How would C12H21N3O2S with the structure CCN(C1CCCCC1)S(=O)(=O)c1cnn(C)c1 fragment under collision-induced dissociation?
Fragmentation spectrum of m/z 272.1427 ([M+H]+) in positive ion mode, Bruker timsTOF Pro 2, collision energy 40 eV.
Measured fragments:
strong (> 30 %): [79.9801; 83.0603 [C4H7N2+]; 145.0069 [C4H5N2O2S+]; 190.0648 [C6H12N3O2S+]]
medium (5–30 %): [81.0447 [C4H5N2+]; 82.0525 [C4H6N2+]; 108.0118 [C2H6NO2S+]; 117.9959 [C3H4NO2S+]]
weak (≤ 5 %): [97.0400; 99.0556; 126.1276 [C8H16N+]; 147.0229; 192.0593 [C9H10N3S+]]
CCS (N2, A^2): 167.3
